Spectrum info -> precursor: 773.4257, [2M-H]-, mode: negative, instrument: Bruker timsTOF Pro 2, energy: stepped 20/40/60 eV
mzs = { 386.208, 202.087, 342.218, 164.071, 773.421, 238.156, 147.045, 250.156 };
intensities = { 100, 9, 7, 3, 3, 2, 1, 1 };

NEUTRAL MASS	387.2158
FORMULA	C21H29N3O4
SMILES	CCN1CCCC1CN1CC(C(=O)NC(Cc2ccccc2)C(=O)O)CC1=O
